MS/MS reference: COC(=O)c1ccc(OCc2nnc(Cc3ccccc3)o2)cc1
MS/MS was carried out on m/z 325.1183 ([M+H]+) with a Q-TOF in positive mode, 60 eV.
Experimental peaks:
(91.0545 100) / (115.0544 9) / (118.0416 8) / (90.0467 7) / (77.0388 5) / (117.0702 3) / (103.0545 3) / (119.0129 2)
Collision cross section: 183.9
